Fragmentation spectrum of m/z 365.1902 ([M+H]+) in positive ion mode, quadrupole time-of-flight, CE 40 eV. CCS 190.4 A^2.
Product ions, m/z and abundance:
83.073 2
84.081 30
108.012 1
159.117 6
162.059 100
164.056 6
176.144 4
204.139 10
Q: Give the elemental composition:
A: C19H28N2O3S
Q: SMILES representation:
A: Cc1cc(C)cc(C2CCN(C(=O)C3CCCCN3S(C)(=O)=O)C2)c1
Q: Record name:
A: 2-[3-(3,5-dimethylphenyl)pyrrolidine-1-carbonyl]-1-methanesulfonylpiperidine
